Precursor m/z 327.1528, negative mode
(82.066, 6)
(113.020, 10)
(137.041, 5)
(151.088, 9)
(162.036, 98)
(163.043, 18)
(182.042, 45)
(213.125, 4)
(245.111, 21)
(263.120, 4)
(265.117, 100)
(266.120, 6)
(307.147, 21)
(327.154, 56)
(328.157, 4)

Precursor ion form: [M-H]-. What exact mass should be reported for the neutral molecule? 328.1598. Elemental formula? C16H22F2N2O3. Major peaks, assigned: 265.117 C14H15F2N2O-; 182.042 C9H6F2NO-; 162.036 C9H5FNO-. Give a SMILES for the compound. CC(NC(=O)N1CCCC(OCCO)C1)c1cccc(F)c1F. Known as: N-[1-(2,3-difluorophenyl)ethyl]-3-(2-hydroxyethoxy)piperidine-1-carboxamide. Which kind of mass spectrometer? Bruker timsTOF Pro 2. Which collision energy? 20 eV. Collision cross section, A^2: 174.8.
